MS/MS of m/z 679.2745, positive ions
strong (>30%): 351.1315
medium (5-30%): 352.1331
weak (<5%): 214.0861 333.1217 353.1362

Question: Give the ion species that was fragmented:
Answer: [2M+Na]+
Question: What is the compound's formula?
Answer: C18H20N2O4
Question: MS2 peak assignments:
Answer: 351.1315 C18H20N2NaO4+, 333.1217 C18H18N2NaO3+
Question: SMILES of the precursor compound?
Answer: COc1ccc(NC(=O)C2CCCN2C(=O)c2ccoc2C)cc1
Question: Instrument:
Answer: Bruker timsTOF Pro 2
Question: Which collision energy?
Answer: 60 eV
Question: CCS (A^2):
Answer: 254.6
